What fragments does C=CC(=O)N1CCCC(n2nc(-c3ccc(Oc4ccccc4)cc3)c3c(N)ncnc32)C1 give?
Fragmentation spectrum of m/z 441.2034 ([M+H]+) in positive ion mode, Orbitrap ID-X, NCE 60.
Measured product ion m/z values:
55.017 10
56.049 6
84.044 2
84.080 100
113.070 2
138.091 29
210.077 2
304.119 17
